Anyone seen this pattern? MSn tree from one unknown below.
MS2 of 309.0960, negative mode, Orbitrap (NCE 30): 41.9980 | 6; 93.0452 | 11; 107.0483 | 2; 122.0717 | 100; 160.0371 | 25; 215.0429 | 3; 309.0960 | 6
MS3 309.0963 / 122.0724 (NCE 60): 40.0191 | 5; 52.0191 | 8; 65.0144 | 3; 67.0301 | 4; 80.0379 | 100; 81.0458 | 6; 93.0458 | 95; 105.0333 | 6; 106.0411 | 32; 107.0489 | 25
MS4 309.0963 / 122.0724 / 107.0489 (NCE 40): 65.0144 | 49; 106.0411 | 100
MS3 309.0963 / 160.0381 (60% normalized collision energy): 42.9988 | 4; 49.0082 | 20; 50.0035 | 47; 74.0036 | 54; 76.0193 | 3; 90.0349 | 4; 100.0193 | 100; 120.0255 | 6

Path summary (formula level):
C14H12F3N4O-, minus C8H4F3NO gives C6H8N3-, minus CH3 gives C5H5N3-
C14H12F3N4O-, minus C7H7N3O gives C7H5F3N-
adduct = [M-H]-
formula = C14H13F3N4O
smiles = O=C(Nc1ccccc1C(F)(F)F)N1CCc2nc[nH]c2C1
name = N-[2-(TRIFLUOROMETHYL)PHENYL]-1H,4H,5H,6H,7H-IMIDAZO[4,5-C]PYRIDINE-5-CARBOXAMIDE
